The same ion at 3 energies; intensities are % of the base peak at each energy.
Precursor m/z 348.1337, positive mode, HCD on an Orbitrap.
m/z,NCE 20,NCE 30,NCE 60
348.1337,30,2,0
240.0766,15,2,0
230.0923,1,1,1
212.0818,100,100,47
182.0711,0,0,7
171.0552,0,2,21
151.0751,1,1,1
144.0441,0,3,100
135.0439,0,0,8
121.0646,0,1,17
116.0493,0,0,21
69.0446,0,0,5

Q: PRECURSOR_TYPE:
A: [M+H]+
Q: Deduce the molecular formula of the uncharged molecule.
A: C20H17N3O3
Q: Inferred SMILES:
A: COc1ccc(C(=O)Cn2c(-c3nnc(C)o3)cc3ccccc32)cc1
